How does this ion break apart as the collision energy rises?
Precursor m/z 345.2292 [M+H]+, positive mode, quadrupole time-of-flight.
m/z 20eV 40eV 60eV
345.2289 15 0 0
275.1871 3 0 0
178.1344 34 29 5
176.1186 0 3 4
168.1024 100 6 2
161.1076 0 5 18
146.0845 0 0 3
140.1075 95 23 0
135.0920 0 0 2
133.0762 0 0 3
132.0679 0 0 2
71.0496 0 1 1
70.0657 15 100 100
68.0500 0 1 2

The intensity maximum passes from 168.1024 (C9H14NO2+) at low energy to 70.0657 (C4H8N+) at high energy.
List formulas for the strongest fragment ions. 178.1344 C10H16N3+; 168.1024 C9H14NO2+; 161.1076 C10H13N2+; 140.1075 C8H14NO+; 70.0657 C4H8N+
So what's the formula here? C19H28N4O2
Known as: 1-{2-[4-(4-methylpyrimidin-2-yl)piperidine-1-carbonyl]pyrrolidin-1-yl}butan-1-one
Predicted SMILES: CCCC(=O)N1CCCC1C(=O)N1CCC(c2nccc(C)n2)CC1
